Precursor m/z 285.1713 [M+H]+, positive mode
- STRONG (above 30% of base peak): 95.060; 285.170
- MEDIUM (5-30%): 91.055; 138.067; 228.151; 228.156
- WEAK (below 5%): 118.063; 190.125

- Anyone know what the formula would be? C16H20N4O
- SMILES: CN(Cc1cnn(C)c1)C(=O)NC1CC1c1ccccc1
- MS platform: Bruker timsTOF Pro 2
- Collision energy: 20/40/60 eV combined
- CCS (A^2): 241.2
